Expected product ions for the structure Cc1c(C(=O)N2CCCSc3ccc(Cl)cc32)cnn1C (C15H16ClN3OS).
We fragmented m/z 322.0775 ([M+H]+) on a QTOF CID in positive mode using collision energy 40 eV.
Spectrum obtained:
82.0289 0.381 C4H4NO+
84.0452 0.035 C4H6NO+
123.0558 1.000 C6H7N2O+
139.9899 0.032
148.9934 0.104
169.9835 0.734 C7H5ClNS+
176.0176 0.030 C9H6NOS+
183.9626 0.892 C7H3ClNOS+
191.0404 0.059
193.0295 0.032 C10H8ClNO+
196.9942 0.037
197.9782 0.087 C8H5ClNOS+
198.0151 0.072 C9H9ClNS+
226.0091 0.032 C10H9ClNOS+
239.0413 0.057
322.0769 0.098 C15H17ClN3OS+
Collision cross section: 171.9
